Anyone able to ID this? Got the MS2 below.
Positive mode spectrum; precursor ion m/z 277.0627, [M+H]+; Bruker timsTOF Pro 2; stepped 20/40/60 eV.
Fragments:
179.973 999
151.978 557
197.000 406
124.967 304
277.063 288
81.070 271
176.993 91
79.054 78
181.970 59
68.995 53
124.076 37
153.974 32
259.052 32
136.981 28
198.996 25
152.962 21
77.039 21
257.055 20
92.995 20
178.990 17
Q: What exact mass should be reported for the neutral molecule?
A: 276.0544
Q: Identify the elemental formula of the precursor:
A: C11H12F3N2OS+
Q: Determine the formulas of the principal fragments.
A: 197.000 C5H4F3N2OS+, 179.973 C5HF3NOS+, 176.993 C5H3F2N2OS+, 151.978 C4HF3NS+, 124.076 C7H10NO+, 81.070 C6H9+, 79.054 C6H7+, 68.995 CF3+
Q: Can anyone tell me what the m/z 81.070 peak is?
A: C6H9+
Q: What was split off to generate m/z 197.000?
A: C6H8
Q: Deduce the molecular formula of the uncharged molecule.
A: C11H11F3N2OS
Q: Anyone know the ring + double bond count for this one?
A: 6
Q: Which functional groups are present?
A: amide, thiazole, trifluoromethyl
Q: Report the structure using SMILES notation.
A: O=C(NC12CCCC1C2)c1ncsc1C(F)(F)F
